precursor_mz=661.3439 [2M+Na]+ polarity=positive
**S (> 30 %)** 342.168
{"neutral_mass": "319.1784", "formula": "C18H25NO4", "fragments": "342.168 C18H25NNaO4+", "instrument": "Bruker timsTOF Pro 2", "collision_energy": "20/40/60 eV combined", "ccs": "268.3"}
